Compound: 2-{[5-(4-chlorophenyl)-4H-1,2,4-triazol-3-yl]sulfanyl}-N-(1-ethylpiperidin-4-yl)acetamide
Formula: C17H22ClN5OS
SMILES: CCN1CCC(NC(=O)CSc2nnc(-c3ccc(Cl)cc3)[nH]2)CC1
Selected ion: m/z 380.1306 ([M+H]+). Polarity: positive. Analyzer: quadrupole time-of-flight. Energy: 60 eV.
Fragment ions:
84.081(29.1%),110.097(13.7%),112.113(100.0%),137.003(34.7%),138.011(61.0%),165.022(14.8%),180.034(11.3%),224.006(45.6%)
CCS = 192.3
